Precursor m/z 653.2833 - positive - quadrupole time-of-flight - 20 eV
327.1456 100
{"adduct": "[2M+H]+", "formula": "C17H18N4O3", "fragments": "327.1456 C17H19N4O3+"}
